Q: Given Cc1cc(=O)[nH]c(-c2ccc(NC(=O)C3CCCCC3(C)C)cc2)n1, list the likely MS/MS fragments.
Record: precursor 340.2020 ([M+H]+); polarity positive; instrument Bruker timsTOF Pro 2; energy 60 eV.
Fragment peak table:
84.0446 [20]
92.0502 [12]
105.0702 [5]
119.0606 [100]
202.0991 [17]
